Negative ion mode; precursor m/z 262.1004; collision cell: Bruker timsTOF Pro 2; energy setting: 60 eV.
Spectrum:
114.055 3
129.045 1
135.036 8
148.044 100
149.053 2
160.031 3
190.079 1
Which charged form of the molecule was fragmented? [M-H]-. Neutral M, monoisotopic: 263.1070. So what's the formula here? C13H14FN3O2. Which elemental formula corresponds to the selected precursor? C13H13FN3O2-. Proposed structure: O=C(O)C1CCCN1Cc1nc2c(F)cccc2[nH]1.
